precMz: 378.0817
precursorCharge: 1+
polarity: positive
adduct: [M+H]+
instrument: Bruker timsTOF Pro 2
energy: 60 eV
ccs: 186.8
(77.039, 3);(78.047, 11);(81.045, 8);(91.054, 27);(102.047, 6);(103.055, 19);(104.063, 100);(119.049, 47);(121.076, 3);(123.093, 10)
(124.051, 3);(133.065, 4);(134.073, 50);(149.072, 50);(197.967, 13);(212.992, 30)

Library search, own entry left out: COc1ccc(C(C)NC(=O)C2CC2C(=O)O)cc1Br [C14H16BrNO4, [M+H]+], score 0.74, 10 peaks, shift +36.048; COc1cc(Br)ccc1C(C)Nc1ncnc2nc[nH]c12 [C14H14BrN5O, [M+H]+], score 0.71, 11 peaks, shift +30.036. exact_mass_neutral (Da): 377.0739. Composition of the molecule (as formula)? C17H20BrN3O2. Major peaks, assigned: 149.072 C8H9N2O+, 134.073 C7H8N3+, 104.063 C8H8+. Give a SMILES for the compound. COc1cc(Br)ccc1C(C)NC(=O)c1cnn2c1CCCC2.
